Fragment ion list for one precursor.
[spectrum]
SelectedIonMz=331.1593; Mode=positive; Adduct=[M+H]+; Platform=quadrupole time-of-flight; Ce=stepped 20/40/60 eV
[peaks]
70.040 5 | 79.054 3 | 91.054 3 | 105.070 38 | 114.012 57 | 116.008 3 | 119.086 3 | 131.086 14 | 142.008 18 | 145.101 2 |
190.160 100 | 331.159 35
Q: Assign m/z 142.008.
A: C4H4N3OS+
Q: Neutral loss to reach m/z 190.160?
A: C4H3N3OS
Q: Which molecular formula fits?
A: C17H22N4OS
Q: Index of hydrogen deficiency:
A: 9
Q: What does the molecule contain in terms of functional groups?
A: amide, thioether, benzene ring, piperidine
Q: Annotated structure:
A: Cc1ccc(CC2CCCN(C(=O)CSc3nnc[nH]3)C2)cc1
